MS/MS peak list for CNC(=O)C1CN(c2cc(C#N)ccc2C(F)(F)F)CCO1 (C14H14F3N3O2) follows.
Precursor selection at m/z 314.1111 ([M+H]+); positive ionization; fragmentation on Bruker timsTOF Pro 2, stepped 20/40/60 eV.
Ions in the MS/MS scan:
152.0311 27 C8H4F2N+
159.0356 11 C9H4FN2+
170.0218 13 C8H3F3N+
179.0426 48
191.0420 24 C10H5F2N2+
197.0408 27
199.0484 10 C9H6F3N2+
227.0795 16 C11H10F3N2+
237.0843 61
255.0750 100 C12H10F3N2O+
294.1055 13 C14H14F2N3O2+
314.1115 45 C14H15F3N3O2+
CCS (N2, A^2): 164.1
